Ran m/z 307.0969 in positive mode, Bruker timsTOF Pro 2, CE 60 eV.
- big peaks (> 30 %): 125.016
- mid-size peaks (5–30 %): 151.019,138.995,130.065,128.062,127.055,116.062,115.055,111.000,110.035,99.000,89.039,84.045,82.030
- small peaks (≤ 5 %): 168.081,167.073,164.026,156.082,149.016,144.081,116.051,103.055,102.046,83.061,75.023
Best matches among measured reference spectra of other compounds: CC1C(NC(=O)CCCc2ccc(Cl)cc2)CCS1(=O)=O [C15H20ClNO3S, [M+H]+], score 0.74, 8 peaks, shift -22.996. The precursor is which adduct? [M+H]+. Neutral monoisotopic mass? 306.0884. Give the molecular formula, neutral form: C14H15ClN4O2. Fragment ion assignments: 130.065 C9H8N+, 128.062 C10H8+, 125.016 C7H6Cl+, 111.000 C6H4Cl+, 89.039 C7H5+. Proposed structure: Cn1cc(C(=O)N2CCC(O)C2c2ccc(Cl)cc2)nn1.
